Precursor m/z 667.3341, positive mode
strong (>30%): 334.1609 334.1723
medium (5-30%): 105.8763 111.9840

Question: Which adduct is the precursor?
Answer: [2M+H]+
Question: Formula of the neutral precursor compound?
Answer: C16H23N5OS
Question: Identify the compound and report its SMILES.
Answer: C1CNCCC1n1nnc(C(=O)NC(CC)c2cccs2)c1C
Question: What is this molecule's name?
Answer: 5-methyl-1-(piperidin-4-yl)-N-[1-(thiophen-2-yl)propyl]-1H-1,2,3-triazole-4-carboxamide
Question: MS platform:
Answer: Bruker timsTOF Pro 2
Question: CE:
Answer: 20 eV
Question: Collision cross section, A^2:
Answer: 277.3
